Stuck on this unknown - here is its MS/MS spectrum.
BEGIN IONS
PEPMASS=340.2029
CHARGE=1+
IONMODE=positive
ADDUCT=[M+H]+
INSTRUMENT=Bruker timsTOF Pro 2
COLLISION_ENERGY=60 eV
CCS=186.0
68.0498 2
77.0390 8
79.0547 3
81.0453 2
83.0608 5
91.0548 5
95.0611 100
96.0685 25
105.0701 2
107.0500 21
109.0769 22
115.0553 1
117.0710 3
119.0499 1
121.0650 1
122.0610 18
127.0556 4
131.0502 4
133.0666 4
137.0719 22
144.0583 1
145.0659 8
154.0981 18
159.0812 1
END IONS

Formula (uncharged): C20H25N3O2. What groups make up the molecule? amide, benzene ring, imidazole. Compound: N-{3,4-dihydrospiro[1-benzopyran-2,1'-cyclopentan]-4-yl}-3-(1-methyl-1H-imidazol-5-yl)propanamide. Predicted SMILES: Cn1cncc1CCC(=O)NC1CC2(CCCC2)Oc2ccccc21.
